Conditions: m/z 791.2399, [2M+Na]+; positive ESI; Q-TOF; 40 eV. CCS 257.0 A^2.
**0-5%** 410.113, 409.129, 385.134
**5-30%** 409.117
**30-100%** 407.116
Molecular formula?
C19H20N4O3S
